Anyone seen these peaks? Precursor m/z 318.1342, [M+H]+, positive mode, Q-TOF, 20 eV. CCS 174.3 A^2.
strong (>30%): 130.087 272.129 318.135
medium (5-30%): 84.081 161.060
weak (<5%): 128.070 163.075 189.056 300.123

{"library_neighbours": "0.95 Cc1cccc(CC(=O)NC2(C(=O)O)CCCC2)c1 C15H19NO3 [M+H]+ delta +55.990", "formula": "C17H19NO5", "fragments": "300.123 C17H18NO4+; 272.129 C16H18NO3+; 161.060 C10H9O2+; 130.087 C6H12NO2+; 128.070 C6H10NO2+; 84.081 C5H10N+", "smiles": "COc1ccc2c(CC(=O)N3CCCCC3C(=O)O)coc2c1"}
